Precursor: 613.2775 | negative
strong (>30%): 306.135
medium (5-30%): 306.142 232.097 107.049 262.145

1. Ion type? [2M-H]-
2. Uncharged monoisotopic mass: 307.1420
3. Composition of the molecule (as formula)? C16H21NO5
4. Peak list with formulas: 306.135 C16H20NO5-; 262.145 C15H20NO3-; 232.097 C13H14NO3-; 107.049 C7H7O-
5. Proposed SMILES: O=C(NC1(C(=O)O)CCCCC1)c1cc(OC)cc(OC)c1
6. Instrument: Bruker timsTOF Pro 2
7. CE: stepped 20/40/60 eV
8. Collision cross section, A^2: 245.5
